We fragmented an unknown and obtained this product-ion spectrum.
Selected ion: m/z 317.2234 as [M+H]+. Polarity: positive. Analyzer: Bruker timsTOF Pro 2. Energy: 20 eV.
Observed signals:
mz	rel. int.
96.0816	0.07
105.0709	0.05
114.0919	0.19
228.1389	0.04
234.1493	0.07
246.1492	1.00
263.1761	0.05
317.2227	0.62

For [M+H]+ the neutral molecule weighs 317.2234 - 1.0073 = 316.2161.
Searched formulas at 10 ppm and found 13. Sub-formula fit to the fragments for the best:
C12H28N8S +1.1 ppm, 81%
C19H28N2O2 +3.3 ppm, 96%
C14H29ClN6 +6.0 ppm, 84%
C12H25FN8O +8.2 ppm, 92%
Fragments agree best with C19H28N2O2, which has 7 rings plus double bonds and a +3.3 ppm error.
Consistent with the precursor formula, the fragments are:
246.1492 C15H20NO2+, loss of C4H9N
234.1493 C14H20NO2+, loss of C5H9N
114.0919 C6H12NO+, loss of C13H17NO
105.0709 C8H9+, loss of C11H20N2O2
96.0816 C6H10N+, loss of C13H19NO2
Identified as CC(C(=O)N1CCC(CO)(NCC2CC2)CC1)c1ccccc1 (molecular formula C19H28N2O2).
